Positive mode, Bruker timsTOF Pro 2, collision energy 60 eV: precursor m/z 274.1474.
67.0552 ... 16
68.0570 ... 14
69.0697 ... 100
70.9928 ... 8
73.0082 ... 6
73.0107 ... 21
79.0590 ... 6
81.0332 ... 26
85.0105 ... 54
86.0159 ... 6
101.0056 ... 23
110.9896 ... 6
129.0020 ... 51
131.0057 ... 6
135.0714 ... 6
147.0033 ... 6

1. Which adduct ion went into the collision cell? [M+H]+
2. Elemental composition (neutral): C13H23NO3S
3. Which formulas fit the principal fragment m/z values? 129.0020 C5H5O2S+; 101.0056 C4H5OS+; 81.0332 C5H5O+; 73.0107 C3H5S+; 69.0697 C5H9+; 67.0552 C5H7+
4. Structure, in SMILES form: O=C(NC1CCCCCCC1)C1CCS(=O)(=O)C1
